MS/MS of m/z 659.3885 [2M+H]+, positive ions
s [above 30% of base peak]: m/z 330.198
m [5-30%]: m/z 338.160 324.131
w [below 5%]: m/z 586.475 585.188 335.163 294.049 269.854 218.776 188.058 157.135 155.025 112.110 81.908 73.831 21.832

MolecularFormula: C19H24FN3O. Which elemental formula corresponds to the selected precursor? C38H49F2N6O2+. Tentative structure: Cc1n[nH]c(C)c1C(C)C(=O)NCC1(Cc2ccc(F)cc2)CC1. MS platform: Bruker timsTOF Pro 2. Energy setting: stepped 20/40/60 eV. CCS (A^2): 247.2.
